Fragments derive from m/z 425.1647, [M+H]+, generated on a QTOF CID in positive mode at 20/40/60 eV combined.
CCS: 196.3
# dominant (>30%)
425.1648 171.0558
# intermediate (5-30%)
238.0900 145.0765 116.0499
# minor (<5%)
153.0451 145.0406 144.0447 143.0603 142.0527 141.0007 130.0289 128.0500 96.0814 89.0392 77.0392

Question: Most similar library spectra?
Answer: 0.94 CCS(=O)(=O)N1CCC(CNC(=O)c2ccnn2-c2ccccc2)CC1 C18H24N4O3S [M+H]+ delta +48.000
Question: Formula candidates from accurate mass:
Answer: C22H24N4O3S (+1.2 ppm), C15H21FN10O2S (+4.8 ppm), C25H20N4O3 (+9.2 ppm); 190 CHNOPSFCl formulas within 10 ppm
Question: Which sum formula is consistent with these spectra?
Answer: C22H24N4O3S
Question: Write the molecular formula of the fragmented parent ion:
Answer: C22H25N4O3S+
Question: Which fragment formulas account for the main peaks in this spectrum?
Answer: 238.0900 C12H16NO2S+, 171.0558 C10H7N2O+, 145.0765 C9H9N2+, 77.0392 C6H5+
Question: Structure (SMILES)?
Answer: O=C(NCC1CCN(S(=O)(=O)c2ccccc2)CC1)c1ccnn1-c1ccccc1
